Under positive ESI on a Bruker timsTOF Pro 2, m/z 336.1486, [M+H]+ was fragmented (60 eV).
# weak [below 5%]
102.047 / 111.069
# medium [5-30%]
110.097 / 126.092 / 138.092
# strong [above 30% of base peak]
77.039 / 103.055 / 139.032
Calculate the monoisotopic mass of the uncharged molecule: 335.1401
Elemental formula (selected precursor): C17H23ClN3O2+
Propose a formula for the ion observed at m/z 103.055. C8H7+
Which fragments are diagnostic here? 77.039 = phenyl
What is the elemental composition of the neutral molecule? C17H22ClN3O2
Total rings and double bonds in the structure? 8
Which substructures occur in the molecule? urea, benzene ring, aryl chloride
Can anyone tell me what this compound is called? 3-[(4-tert-butyl-1,3-oxazol-2-yl)methyl]-1-[(1R)-1-(4-chlorophenyl)ethyl]urea
Putative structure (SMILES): CC(NC(=O)NCc1nc(C(C)(C)C)co1)c1ccc(Cl)cc1
